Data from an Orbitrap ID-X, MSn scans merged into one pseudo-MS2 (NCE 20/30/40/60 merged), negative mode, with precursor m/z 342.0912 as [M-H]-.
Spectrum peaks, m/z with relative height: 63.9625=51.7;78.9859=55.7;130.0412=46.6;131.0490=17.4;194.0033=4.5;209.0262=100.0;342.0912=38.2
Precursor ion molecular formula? C17H16N3O3S-
Which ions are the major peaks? 209.0262 C8H7N3O2S-; 131.0490 C7H5N3-; 130.0412 C7H4N3-; 78.9859 CH3O2S-; 63.9625 O2S-
m/z 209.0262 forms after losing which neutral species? C9H9O
Which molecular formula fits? C17H17N3O3S
Total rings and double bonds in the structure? 11
Inferred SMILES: CC(c1ccccc1)c1nc(-c2ccc(NS(C)(=O)=O)cc2)no1
